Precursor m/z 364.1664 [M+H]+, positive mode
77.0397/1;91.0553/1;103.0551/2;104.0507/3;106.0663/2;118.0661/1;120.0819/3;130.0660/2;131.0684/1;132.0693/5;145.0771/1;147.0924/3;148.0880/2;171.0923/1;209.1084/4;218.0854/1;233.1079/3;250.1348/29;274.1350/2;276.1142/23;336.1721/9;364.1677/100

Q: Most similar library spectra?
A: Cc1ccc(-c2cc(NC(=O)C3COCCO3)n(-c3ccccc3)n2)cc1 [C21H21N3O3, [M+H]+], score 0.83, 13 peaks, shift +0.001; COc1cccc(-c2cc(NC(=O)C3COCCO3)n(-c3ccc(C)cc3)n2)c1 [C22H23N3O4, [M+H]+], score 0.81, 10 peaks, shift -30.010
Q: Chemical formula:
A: C21H21N3O3
Q: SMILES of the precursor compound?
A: c1cccc(-c2cc(NC(=O)C3COCCO3)n(-c3ccccc3C)n2)c1
Q: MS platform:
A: Bruker timsTOF Pro 2
Q: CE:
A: 20/40/60 eV combined
Q: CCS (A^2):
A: 190.4
